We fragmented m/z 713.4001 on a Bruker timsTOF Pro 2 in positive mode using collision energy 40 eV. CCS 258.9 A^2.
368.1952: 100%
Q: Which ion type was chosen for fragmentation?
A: [2M+Na]+
Q: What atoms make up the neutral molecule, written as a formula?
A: C19H27N3O3
Q: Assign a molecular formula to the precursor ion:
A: C38H54N6NaO6+
Q: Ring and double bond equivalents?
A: 8
